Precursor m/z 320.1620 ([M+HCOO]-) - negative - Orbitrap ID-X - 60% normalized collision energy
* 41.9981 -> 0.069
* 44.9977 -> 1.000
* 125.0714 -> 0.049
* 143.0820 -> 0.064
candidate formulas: C8H21N9S (-1.0 ppm), C15H21N3O2 (+1.5 ppm), C13H26NO3P (-4.5 ppm), C10H22ClN7 (+4.6 ppm); 5 CHNOPSFCl formulas within 5 ppm
formula: C15H21N3O2
fragments: 143.0820 C6H11N2O2-; 125.0714 C6H9N2O-; 41.9981 CNO-
smiles: O=C(CC1CNCC1O)NCc1cncc2c1CCC2
